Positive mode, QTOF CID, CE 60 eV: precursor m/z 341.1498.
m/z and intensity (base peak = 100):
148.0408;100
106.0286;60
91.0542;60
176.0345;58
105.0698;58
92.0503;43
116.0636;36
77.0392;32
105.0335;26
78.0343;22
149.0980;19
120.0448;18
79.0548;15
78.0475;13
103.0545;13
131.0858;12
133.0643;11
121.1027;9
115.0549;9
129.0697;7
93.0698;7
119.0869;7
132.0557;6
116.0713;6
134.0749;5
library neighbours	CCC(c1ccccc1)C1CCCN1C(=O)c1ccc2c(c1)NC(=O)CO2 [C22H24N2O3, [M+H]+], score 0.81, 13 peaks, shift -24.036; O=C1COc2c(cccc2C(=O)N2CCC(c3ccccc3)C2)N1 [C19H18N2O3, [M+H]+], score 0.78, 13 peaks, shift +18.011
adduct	[M+H]+
candidate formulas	C11H22ClFN6O3 (-0.2 ppm), C19H20N2O4 (+0.6 ppm), C18H25ClO4 (-4.7 ppm), C19H23ClF2O (+5.8 ppm), C11H22ClF5N4 (-8.2 ppm); 64 CHNOPSFCl formulas within 10 ppm
formula	C19H20N2O4
fragments	176.0345 C9H6NO3+, 148.0408 C8H6NO2+, 116.0636 C9H8+, 106.0286 C6H4NO+, 105.0698 C8H9+, 92.0503 C6H6N+, 91.0542 C7H7+, 77.0392 C6H5+
groups	amide; lactam; phenol; benzene ring
smiles	Cc1cc(CCNC(=O)c2ccc3c(c2)OCC(=O)N3)cc(C)c1O
